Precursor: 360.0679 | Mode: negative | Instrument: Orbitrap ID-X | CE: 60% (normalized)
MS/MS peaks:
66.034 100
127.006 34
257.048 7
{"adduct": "[M+Cl]-", "neutral_mass": "325.0982", "formula": "C18H16ClN3O", "name": "EiM08-39230", "smiles": "O=C(CC(c1ccccc1)n1cccc1)Nc1ccc(Cl)nc1"}
